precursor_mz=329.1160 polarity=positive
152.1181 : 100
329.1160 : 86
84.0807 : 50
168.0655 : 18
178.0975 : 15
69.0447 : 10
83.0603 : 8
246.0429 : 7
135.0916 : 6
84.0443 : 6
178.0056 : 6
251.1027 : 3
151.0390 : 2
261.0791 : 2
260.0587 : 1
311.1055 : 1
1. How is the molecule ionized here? [M+H]+
2. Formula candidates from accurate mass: C12H22FO7P (0.0 ppm), C17H17ClN4O (-1.1 ppm), C12H17ClF4N4 (+2.9 ppm), C14H18ClFN4O2 (-4.6 ppm); 33 CHNOPSFCl formulas within 5 ppm
3. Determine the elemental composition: C17H17ClN4O
4. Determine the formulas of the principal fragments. 178.0975 C9H12N3O+, 152.1181 C8H14N3+, 84.0807 C5H10N+
5. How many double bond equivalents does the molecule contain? 11
6. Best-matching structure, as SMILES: O=C(c1cc2cc(Cl)ccc2[nH]1)N1CCCCC1c1ncc[nH]1
7. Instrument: Orbitrap ID-X
8. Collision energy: NCE 20%
